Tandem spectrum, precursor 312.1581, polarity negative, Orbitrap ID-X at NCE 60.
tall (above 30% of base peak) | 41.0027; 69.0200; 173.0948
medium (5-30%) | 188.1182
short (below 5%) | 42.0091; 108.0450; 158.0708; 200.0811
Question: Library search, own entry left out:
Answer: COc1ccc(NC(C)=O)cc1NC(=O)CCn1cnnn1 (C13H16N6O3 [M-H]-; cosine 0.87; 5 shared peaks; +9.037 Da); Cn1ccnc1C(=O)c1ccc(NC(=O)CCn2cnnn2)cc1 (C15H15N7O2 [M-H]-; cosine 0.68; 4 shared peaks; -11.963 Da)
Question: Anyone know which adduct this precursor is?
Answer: [M-H]-
Question: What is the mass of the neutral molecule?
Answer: 313.1651
Question: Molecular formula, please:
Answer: C15H19N7O
Question: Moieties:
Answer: amide; benzene ring; imidazole
Question: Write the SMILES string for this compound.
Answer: CC(C)c1nc2cc(NC(=O)CCn3cnnn3)ccc2n1C
